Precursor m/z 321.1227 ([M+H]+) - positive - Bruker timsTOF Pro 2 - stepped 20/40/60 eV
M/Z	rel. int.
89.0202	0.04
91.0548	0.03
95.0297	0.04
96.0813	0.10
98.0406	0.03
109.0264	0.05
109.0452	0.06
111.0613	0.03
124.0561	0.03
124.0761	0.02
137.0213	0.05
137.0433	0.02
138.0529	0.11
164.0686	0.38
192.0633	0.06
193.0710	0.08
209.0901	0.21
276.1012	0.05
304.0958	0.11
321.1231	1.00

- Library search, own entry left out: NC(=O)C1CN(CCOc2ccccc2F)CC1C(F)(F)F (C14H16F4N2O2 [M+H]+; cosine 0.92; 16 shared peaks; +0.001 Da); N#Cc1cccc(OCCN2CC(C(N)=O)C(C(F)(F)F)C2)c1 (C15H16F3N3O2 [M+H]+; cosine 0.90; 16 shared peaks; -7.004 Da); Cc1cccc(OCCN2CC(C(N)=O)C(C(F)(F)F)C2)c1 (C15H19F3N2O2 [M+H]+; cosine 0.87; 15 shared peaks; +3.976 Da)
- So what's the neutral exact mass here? 320.1148
- Formula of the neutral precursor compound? C14H16F4N2O2
- Contained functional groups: amide; tertiary amine; benzene ring; pyrrolidine; trifluoromethyl; aryl fluoride
- What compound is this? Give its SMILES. NC(=O)C1CN(CCOc2ccc(F)cc2)CC1C(F)(F)F
